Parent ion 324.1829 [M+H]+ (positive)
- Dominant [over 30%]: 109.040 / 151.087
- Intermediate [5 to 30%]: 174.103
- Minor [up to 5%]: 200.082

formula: C18H21N5O
groups: amide, benzene ring, imidazole, pyrazole
smiles: Cc1ccc(-c2ncc[nH]2)cc1NC(=O)c1cc(C)n(C(C)C)n1
instrument: Bruker timsTOF Pro 2
collision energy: 40 eV
ccs: 188.8
